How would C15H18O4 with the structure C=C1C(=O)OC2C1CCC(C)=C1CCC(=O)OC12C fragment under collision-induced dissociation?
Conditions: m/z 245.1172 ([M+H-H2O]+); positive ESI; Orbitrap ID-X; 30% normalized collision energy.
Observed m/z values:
Product m/z	Abund
157.1010	100
199.1118	88
175.1118	77
171.1169	50
245.1171	47
143.0853	44
203.1069	42
175.0755	41
185.0962	34
227.1068	29
217.1226	28
189.1276	26
161.0598	26
181.1014	22
129.0697	22
147.0804	22
